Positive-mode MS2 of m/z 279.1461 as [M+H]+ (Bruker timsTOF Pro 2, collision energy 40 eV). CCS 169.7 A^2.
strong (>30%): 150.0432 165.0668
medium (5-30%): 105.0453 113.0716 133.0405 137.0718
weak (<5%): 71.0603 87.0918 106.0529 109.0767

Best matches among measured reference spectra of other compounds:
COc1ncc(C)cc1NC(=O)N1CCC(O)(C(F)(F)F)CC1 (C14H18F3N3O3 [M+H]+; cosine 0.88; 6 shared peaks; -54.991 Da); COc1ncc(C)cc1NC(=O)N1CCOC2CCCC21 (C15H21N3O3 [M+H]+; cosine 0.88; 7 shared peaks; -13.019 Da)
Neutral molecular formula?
C13H18N4O3
m/z 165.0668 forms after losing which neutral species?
C5H10N2O
Can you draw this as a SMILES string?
N1(C(=O)Nc2cc(C)cnc2OC)CCNC(=O)C1C
